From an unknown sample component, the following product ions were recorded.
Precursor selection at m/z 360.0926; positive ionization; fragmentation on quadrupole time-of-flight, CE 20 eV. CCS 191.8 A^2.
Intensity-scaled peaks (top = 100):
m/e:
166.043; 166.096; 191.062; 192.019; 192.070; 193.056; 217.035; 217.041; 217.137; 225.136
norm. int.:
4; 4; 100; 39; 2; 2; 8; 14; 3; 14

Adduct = [M+Na]+
Formula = C14H19N5OS2
Name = 1-[cyclopropyl(5-methyl-1,3-thiazol-2-yl)methyl]-3-(5-propyl-1,3,4-thiadiazol-2-yl)urea
Smiles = CCCc1nnc(NC(=O)NC(c2ncc(C)s2)C2CC2)s1
